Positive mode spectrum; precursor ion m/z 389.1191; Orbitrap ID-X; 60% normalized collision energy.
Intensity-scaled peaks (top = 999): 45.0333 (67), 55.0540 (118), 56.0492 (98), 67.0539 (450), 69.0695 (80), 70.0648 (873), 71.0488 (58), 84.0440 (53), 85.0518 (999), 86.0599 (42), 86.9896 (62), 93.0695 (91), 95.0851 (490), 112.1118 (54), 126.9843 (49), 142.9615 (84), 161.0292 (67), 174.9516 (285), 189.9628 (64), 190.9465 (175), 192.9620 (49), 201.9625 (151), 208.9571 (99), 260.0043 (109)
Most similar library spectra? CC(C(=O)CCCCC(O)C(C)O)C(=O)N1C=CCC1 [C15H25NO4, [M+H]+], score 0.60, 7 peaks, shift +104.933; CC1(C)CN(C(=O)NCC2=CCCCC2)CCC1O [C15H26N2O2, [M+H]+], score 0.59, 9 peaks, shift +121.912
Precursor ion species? [M+H]+
Formula: C16H24N2O5S2
What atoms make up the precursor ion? C16H25N2O5S2+
Key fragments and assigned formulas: 174.9516 C5H3O3S2+, 95.0851 C7H11+, 85.0518 C4H7NO+, 70.0648 C4H8N+, 67.0539 C5H7+
SMILES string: C1CC(CC(C)O)N(C(=O)c2sccc2S(=O)(=O)N2CCOCC2)C1
